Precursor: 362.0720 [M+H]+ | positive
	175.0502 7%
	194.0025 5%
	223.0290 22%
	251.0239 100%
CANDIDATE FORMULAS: C15H12FN5O3S (+0.7 ppm), C16H21Cl2NO2S (-6.3 ppm), C12H16FN5O3S2 (-8.7 ppm); 121 CHNOPSFCl formulas within 10 ppm
FORMULA: C15H12FN5O3S
FRAGMENTS: 251.0239 C9H7N4O3S+
NAME: N-(4-fluorophenyl)-2-[(7-hydroxy-6-methyl-4-oxo-3,4-dihydropteridin-2-yl)sulfanyl]acetamide
SMILES: Cc1nc2c(=O)[nH]c(SCC(=O)Nc3ccc(F)cc3)nc2nc1O
INSTRUMENT: Bruker timsTOF Pro 2
COLLISION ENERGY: 20 eV
CCS: 184.8
